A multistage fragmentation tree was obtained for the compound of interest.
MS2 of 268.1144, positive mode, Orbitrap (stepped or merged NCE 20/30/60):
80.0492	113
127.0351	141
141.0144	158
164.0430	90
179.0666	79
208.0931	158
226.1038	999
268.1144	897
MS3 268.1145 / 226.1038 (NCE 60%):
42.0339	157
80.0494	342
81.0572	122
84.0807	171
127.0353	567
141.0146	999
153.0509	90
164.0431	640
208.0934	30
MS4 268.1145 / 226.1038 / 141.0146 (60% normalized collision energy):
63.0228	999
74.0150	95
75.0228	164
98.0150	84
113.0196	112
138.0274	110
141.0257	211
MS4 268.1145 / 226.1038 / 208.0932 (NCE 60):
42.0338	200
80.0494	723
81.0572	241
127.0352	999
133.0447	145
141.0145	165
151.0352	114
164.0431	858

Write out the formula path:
C14H16F2NO2+, minus C2H2O gives C12H14F2NO+, minus C5H11N gives C7H3F2O+
C14H16F2NO2+, minus C2H2O gives C12H14F2NO+, minus H2O gives C12H12F2N+
1. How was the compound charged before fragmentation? [M+H]+
2. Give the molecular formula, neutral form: C14H15F2NO2
3. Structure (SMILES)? CC(=O)N1CCC(C(=O)c2ccc(F)cc2F)CC1
